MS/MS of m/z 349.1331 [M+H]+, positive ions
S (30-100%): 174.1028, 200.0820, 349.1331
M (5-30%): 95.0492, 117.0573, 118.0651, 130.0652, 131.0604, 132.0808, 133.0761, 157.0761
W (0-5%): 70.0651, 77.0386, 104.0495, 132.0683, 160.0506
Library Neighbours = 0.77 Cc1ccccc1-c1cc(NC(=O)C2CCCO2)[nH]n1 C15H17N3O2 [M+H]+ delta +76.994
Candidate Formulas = C16H20N4O3S (+0.6 ppm), C11H24O12 (-2.7 ppm), C12H24F3N2O2PS (+2.9 ppm), C9H14F6N8 (+3.6 ppm), C15H24O7S (+4.5 ppm); 44 CHNOPSFCl formulas within 5 ppm
Formula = C16H20N4O3S
Fragments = 200.0820 C11H10N3O+, 174.1028 C10H12N3+, 95.0492 C6H7O+
Smiles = Cc1cc(NC(=O)NC2(C)CCS(=O)(=O)C2)nn1-c1ccccc1
Instrument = Orbitrap ID-X, MSn scans merged into one pseudo-MS2
Collision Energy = NCE 15/20/30/40/60 merged
